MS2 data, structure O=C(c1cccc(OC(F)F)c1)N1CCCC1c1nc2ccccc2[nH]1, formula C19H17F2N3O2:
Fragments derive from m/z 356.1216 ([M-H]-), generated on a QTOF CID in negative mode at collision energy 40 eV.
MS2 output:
{157.077, 100} (C10H9N2-)
{169.077, 21} (C11H9N2-)
{131.062, 4} (C8H7N2-)
{186.038, 3} (C8H6F2NO2-)
{306.125, 3} (C18H16N3O2-)
{316.111, 3} (C19H14N3O2-)
{184.087, 2} (C11H10N3-)
{167.065, 2}
Collision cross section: 177.3
